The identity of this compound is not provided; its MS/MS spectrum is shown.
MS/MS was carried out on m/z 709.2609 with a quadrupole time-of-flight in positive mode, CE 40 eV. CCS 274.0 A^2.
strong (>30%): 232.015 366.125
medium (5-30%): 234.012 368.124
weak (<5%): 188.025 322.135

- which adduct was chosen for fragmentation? [2M+Na]+
- From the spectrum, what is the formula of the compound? C18H21N3O2S
- Degrees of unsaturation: 10
- Can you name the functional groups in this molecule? ester, pyrazole, thiazole
- Structure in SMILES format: c1sc(-c2cnn(C)c2)nc1C(=O)OCC1=CCC2CC1C2(C)C
